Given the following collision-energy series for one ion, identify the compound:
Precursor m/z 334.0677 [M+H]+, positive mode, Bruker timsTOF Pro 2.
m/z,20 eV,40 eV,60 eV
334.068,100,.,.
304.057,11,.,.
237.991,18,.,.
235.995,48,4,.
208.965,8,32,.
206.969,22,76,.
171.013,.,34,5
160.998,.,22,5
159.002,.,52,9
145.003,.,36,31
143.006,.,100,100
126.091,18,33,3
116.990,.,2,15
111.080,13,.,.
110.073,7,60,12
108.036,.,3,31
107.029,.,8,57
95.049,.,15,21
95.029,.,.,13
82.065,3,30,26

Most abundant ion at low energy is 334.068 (C14H18ClFNO3S+); at high energy it is 143.006 (C7H5ClF+).
{"fragments": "304.057 C13H16ClFNO2S+; 235.995 C8H8ClFNO2S+; 206.969 C7H5ClFO2S+; 171.013 C7H7O3S+; 143.006 C7H5ClF+; 126.091 C7H12NO+; 111.080 C7H11O+; 110.073 C7H10O+", "formula": "C14H17ClFNO3S", "smiles": "Cc1cc(S(=O)(=O)N2CCC3(CCOC3)C2)c(Cl)cc1F"}
